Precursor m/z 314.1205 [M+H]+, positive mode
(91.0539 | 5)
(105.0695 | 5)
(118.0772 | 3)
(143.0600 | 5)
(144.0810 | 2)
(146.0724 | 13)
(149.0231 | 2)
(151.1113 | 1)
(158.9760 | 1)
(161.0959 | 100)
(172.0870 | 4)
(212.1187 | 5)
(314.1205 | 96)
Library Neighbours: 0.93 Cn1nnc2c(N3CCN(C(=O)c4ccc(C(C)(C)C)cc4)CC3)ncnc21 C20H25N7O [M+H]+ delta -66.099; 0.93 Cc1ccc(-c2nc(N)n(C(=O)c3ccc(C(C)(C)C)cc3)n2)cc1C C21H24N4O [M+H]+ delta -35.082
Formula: C18H19NO2S
Smiles: Cc1sc2nc(-c3ccc(C(C)(C)C)cc3)oc(=O)c2c1C
Instrument: Orbitrap ID-X
Collision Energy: merged NCE 20/45/60
